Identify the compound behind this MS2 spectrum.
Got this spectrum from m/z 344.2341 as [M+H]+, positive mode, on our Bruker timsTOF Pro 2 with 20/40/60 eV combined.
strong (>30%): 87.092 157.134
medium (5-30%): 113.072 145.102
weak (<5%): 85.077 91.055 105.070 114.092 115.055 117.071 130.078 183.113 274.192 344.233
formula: C20H29N3O2
smiles: CC(C)C(=O)N1CCN(C(=O)NC2CC(C)(c3ccccc3)C2)CC1
name: N-(3-methyl-3-phenylcyclobutyl)-4-(2-methylpropanoyl)piperazine-1-carboxamide
